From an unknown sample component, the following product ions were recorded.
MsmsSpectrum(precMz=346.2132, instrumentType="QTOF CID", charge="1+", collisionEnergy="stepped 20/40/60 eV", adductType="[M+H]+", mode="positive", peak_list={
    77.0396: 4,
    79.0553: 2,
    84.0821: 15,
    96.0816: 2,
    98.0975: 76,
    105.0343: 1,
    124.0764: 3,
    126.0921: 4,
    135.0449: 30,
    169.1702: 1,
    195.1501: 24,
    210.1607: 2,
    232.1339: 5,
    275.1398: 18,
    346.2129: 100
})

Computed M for [M+H]+: 346.2132 - 1.0073 = 345.2059
The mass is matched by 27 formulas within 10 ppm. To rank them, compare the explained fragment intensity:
C12H27N9OS 0.0 ppm, 92%
C19H27N3O3 +2.0 ppm, 92%
C13H28N7O2P +5.0 ppm, 92%
C12H24FN9O2 +6.4 ppm, 92%
Fragment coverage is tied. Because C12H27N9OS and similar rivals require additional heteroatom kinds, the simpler C19H27N3O3 is chosen (+2.0 ppm; RDBE 8).
Taking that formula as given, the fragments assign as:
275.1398 C15H19N2O3+, loss of pyrrolidine (C4H9N)
195.1501 C11H19N2O+, loss of C8H9NO2
135.0449 C8H7O2+, loss of C11H21N3O
126.0921 C7H12NO+, loss of C12H16N2O2
124.0764 C7H10NO+, loss of C12H18N2O2
98.0975 C6H12N+, loss of C13H16N2O3
84.0821 C5H10N+, loss of C14H18N2O3; tetrahydropyridinium (piperidine type)
77.0396 C6H5+, loss of C13H23N3O3; phenyl
Possible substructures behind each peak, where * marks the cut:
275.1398 *CC1CCN(C(=O)NCc2cccc3c2OCO3)CC1
195.1501 *C(=O)N1CCC(CN2CCCC2)CC1
135.0449 *Cc1cccc2c1OCO2
126.0921 *CC1CCN(C(*)=O)CC1
The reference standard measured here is N-[(1,3-dioxaindan-4-yl)methyl]-4-[(pyrrolidin-1-yl)methyl]piperidine-1-carboxamide, C19H27N3O3, C(C1CCN(C(=O)NCc2cccc3c2OCO3)CC1)N1CCCC1.
